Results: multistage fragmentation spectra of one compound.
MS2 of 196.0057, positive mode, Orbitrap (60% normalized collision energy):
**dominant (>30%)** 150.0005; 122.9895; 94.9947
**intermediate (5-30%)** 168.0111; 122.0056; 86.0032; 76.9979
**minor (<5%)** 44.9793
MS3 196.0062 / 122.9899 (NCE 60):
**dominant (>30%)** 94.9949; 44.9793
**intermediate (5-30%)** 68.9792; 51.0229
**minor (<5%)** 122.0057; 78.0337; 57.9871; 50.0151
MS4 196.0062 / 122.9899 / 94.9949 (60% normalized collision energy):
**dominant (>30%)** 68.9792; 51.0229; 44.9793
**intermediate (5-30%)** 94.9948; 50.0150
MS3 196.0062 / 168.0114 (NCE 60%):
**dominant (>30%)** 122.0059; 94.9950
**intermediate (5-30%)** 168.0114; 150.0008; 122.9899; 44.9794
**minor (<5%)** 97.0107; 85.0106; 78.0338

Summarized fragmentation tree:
C8H6NO3S+, minus CO gives C7H6NO2S+
ADDUCT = [M+H]+
FORMULA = C8H5NO3S
SMILES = O=C(O)c1cc2ccsc2c(=O)[nH]1
